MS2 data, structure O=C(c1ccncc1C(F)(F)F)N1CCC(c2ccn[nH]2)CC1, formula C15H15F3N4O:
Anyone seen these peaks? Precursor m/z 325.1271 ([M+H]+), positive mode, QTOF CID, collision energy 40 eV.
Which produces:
m/z	intensity	annotation
81.0455	30
95.0609	10	C5H7N2+
107.0609	46	C6H7N2+
108.0813	10	C7H10N+
131.0246	15	C7H3N2O+
135.0923	67
146.0218	74	C6H3F3N+
148.0373	16	C6H5F3N+
174.0167	100	C7H3F3NO+
183.0371	26	C8H5F2N2O+
285.1150	28	C15H14FN4O+
305.1215	10	C15H15F2N4O+
Ion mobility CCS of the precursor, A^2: 164.8
